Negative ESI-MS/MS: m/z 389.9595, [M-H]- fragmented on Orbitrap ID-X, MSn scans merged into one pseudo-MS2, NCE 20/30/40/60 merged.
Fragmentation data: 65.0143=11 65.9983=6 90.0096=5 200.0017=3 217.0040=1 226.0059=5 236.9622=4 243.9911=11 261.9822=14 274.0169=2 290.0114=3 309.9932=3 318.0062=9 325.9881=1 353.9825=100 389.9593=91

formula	C17H8Cl3N3O2
precursor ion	C17H7Cl3N3O2-
rdbe	14
smiles	N#CC(=C(O)c1ccc(Cl)cc1Cl)c1nc2cc(Cl)ccc2c(=O)[nH]1
name	Ciliobrevin D
